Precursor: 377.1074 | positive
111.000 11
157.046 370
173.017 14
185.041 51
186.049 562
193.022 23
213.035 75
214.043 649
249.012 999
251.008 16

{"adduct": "[M+H]+", "neutral_mass": "376.0990", "candidate_formulas": "C19H18ClFN2O3 (+3.0 ppm), C15H14F2N8S (-7.7 ppm), C12H23ClF2N4OS2 (+8.3 ppm), C10H17F4N6O3P (-9.2 ppm), C11H26Cl2N6S2 (-9.6 ppm); 144 CHNOPSFCl formulas within 10 ppm", "formula": "C19H18ClFN2O3", "smiles": "CC1C(=O)NCCCN1C(=O)c1cc(Cl)ccc1Oc1ccc(F)cc1", "instrument": "Bruker timsTOF Pro 2", "collision_energy": "60 eV", "ccs": "187.1"}
